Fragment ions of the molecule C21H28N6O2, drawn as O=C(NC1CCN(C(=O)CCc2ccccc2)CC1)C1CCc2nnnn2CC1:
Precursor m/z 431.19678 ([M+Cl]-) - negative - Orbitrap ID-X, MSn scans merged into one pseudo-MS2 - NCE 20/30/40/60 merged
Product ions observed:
395.22022:999 431.19700:979 42.00930:100 128.07170:57 246.00630:47 179.11816:39 167.11836:37 352.20299:29 135.05601:26 80.05056:24
